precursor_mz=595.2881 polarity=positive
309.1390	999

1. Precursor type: [2M+Na]+
2. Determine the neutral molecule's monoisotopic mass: 286.1493
3. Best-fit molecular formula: C14H20F2N2O2
4. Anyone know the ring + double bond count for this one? 5
5. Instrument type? Bruker timsTOF Pro 2
6. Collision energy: 20 eV
7. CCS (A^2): 231.4
